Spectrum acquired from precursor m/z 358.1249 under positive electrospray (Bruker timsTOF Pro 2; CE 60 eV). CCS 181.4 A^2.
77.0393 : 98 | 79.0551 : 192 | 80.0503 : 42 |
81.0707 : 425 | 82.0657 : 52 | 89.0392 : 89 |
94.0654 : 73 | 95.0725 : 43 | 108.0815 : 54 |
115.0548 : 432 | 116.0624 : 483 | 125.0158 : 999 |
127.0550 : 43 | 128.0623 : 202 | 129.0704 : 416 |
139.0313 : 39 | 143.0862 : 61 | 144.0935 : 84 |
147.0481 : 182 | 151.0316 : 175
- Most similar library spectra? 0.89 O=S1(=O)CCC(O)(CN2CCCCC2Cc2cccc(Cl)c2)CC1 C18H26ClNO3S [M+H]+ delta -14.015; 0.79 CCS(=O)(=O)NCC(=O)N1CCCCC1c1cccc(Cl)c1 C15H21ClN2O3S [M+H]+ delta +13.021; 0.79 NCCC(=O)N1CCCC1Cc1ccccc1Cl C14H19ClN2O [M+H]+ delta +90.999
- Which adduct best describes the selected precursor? [M+H]+
- Neutral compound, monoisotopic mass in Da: 357.1165
- Possible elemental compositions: C14H19N3O8 (+1.1 ppm), C17H24ClNO3S (+3.0 ppm), C15H26ClF2NS2 (+3.6 ppm), C10H23N5O5S2 (+10.0 ppm); 80 CHNOPSFCl formulas within 10 ppm
- Which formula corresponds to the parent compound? C17H24ClNO3S
- Annotate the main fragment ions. 129.0704 C10H9+, 125.0158 C7H6Cl+, 116.0624 C9H8+, 115.0548 C9H7+, 81.0707 C6H9+
- Output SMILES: C1CC(O)(CN2CCCCC2c2cccc(Cl)c2)CCS1(=O)=O
